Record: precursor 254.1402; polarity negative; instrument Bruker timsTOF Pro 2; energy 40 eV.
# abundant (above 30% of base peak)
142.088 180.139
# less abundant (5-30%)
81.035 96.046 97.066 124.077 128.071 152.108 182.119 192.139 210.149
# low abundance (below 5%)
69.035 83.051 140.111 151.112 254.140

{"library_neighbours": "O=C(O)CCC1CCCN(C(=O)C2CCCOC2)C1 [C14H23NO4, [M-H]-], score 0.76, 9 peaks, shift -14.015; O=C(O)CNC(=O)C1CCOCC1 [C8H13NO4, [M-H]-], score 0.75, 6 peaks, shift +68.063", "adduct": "[M-H]-", "formula": "C13H21NO4", "smiles": "O=C(O)CC1CCN(C(=O)CC2CCCO2)CC1"}
